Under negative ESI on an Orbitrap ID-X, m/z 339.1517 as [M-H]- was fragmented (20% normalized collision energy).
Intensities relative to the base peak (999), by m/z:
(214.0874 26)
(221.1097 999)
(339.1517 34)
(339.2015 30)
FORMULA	C20H21FN2O2
FRAGMENTS	221.1097 C12H14FN2O-
GROUPS	amide; benzene ring; pyrrolidine; aryl fluoride
SMILES	Cc1ccc(F)cc1NC(=O)C1CCCN1C(=O)Cc1ccccc1
